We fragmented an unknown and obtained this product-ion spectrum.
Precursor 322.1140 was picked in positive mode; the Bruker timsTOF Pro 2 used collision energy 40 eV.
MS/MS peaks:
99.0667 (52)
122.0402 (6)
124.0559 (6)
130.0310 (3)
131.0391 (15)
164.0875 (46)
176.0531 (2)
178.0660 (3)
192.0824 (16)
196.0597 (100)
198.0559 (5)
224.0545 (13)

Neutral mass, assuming [M+H]+: 322.1140 - 1.0073 = 321.1067 Da.
Mass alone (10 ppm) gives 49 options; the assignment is C14H16FN5OS, error +2.4 ppm, RDBE 9.
Peak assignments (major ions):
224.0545 C11H11FNOS+, loss of C3H6N4
196.0597 C10H11FNS+, loss of C4H6N4O
192.0824 C11H11FNO+, loss of C3H6N4S
164.0875 C10H11FN+, loss of C4H6N4OS
131.0391 C3H7N4S+, loss of C11H10FNO
124.0559 C7H7FN+, loss of C7H10N4OS
99.0667 C3H7N4+, loss of C11H10FNOS
Bond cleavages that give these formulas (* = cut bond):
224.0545 *SC1CCCN(c2ccccc2F)C1=O
192.0824 *C1CCCN(c2ccccc2F)C1=O
131.0391 *Sc1nnc(N)n1C
124.0559 *CN(*)c1ccccc1F
Assigned: 3-[(5-amino-4-methyl-4H-1,2,4-triazol-3-yl)sulfanyl]-1-(2-fluorophenyl)piperidin-2-one / C14H16FN5OS / Cn1c(N)nnc1SC1CCCN(c2ccccc2F)C1=O
